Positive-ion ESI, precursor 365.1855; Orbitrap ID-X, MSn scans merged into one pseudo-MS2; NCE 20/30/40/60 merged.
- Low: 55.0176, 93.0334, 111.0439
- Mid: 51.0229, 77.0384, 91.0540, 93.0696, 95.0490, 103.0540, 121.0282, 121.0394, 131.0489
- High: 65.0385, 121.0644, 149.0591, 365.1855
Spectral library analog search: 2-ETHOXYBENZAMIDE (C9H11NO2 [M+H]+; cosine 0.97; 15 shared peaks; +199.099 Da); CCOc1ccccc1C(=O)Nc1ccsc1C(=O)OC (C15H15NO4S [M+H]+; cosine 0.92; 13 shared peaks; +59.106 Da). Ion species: [M+H]+. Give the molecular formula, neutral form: C22H24N2O3. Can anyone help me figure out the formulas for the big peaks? 149.0591 C9H9O2+, 121.0644 C8H9O+, 121.0282 C7H5O2+, 93.0696 C7H9+, 65.0385 C5H5+. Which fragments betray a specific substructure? 91.0540 = benzyl/tropylium, 77.0384 = phenyl. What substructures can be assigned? amide; benzene ring. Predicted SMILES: CCOc1ccccc1C(=O)Nc1ccc2c(c1)CCCN2C(=O)C1CC1.
